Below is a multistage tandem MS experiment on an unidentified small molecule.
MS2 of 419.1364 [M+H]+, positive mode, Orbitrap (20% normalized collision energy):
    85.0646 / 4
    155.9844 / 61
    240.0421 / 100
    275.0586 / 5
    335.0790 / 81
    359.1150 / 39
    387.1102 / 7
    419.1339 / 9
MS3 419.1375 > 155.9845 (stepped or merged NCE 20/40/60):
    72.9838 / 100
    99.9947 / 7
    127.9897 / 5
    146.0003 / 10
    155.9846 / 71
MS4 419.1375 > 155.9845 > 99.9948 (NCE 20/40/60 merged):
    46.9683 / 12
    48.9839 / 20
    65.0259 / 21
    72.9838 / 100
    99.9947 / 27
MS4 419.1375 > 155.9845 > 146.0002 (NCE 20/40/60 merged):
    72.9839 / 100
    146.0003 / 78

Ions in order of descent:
C21H24ClN2O5+ -(C15H21NO3)-> C6H3ClNO2+ -(C2O2)-> C4H3ClN+
Formula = C21H23ClN2O5
Smiles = COC(=O)C(Cc1ccccc1)NC(=O)c1cnc(OC2CCOCC2)c(Cl)c1
